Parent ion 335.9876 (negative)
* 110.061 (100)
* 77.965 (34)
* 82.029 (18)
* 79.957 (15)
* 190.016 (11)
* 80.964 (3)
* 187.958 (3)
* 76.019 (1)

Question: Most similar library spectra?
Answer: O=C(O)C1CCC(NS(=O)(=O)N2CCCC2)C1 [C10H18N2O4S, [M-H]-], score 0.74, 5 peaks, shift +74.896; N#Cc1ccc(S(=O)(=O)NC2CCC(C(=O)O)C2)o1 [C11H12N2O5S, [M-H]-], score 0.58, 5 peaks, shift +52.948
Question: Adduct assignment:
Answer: [M-H]-
Question: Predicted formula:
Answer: C12H13Cl2NO4S
Question: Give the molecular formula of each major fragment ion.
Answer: 110.061 C6H8NO-, 82.029 C4H4NO-, 77.965 NO2S-
Question: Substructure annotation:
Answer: carboxylic acid; sulfonamide; benzene ring; aryl chloride
Question: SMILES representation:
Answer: O=C(O)C1CCC(NS(=O)(=O)c2c(Cl)cccc2Cl)C1
Question: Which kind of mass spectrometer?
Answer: Bruker timsTOF Pro 2
Question: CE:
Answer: 60 eV
Question: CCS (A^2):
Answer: 165.4
